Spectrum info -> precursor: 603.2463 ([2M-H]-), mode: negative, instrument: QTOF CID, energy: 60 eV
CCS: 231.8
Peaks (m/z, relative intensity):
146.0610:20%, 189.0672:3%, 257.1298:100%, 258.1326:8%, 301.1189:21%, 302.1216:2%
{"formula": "C16H18N2O4", "smiles": "O=C1CCc2cc(C(=O)N3CCCC(C(=O)O)C3)ccc2N1", "name": "1-(2-oxo-1,2,3,4-tetrahydroquinoline-6-carbonyl)piperidine-3-carboxylic acid"}
